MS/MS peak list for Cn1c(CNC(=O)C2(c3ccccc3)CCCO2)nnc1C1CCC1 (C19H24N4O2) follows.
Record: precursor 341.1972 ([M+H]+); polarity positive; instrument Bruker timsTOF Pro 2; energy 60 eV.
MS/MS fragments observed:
strong (>30%): 105.034 [C7H5O+] 77.038 [C6H5+]
medium (5-30%): 122.072 [C6H8N3+] 147.081 [C10H11O+] 110.072 [C5H8N3+]
weak (<5%): 150.103 [C8H12N3+] 68.049 [C4H6N+] 91.054 [C7H7+] 139.098 [C6H11N4+] 128.062 [C10H8+] 138.102 [C7H12N3+]
